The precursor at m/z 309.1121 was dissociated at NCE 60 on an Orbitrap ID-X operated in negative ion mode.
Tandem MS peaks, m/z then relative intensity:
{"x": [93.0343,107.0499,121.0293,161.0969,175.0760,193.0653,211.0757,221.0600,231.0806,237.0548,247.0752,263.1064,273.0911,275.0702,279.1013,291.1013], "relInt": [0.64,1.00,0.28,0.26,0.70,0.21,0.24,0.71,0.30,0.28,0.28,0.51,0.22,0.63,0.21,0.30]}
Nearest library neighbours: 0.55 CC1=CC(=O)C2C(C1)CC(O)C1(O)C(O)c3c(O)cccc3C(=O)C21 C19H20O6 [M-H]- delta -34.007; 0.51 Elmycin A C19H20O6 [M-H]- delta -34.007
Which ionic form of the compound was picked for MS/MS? [M-H]-
Formulas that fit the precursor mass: C14H19ClN4O2 (-0.9 ppm), C9H20Cl2N8 (+1.9 ppm), C19H18O4 (-3.7 ppm), C10H20FN4O4P (-4.0 ppm), C11H20ClFN4O3 (-4.6 ppm); 24 CHNOPSFCl formulas within 5 ppm
Predicted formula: C19H18O4
Loss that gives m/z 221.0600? C4H8O2
Name: 1,7,8-trihydroxy-3-methyl-2,3,4,7-tetrahydro-1H-benzo[a]anthracen-12-one
Best-matching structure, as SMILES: CC1Cc2ccc3c(c2C(O)C1)C(=O)c1cccc(O)c1C3O
